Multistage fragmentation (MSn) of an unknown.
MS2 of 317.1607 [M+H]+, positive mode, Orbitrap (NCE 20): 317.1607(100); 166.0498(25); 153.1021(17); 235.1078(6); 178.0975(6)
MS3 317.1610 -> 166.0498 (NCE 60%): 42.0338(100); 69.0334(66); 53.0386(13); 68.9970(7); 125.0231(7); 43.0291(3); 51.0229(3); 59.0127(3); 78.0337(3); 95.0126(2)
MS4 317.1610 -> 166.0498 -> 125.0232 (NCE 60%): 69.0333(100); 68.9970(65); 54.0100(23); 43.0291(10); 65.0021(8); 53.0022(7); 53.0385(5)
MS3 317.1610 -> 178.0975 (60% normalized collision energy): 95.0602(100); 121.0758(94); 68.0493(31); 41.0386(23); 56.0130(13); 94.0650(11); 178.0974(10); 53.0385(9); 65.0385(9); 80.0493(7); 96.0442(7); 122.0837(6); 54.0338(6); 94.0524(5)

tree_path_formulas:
C16H21N4O3+ -(C8H13N3)-> C8H8NO3+ -(C2H3N)-> C6H5O3+
C16H21N4O3+ -(C7H9NO2)-> C9H12N3O+
{"formula": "C16H20N4O3", "smiles": "COc1cc(=O)n(C)cc1C(=O)N1CC(Cn2cc(C)cn2)C1"}
